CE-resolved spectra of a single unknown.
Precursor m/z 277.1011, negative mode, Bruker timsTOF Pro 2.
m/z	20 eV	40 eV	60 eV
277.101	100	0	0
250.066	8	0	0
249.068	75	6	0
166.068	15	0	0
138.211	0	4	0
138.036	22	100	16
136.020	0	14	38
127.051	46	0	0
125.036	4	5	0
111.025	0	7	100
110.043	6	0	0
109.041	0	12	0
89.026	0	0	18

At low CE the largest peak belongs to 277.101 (C14H14FN2O3-); by high CE, 111.025 (C6H4FO-) is largest.
Question: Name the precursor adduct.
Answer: [M-H]-
Question: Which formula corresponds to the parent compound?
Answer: C14H15FN2O3
Question: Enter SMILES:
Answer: O=C1CCC(C(=O)NC2CCOc3c(F)cccc32)N1
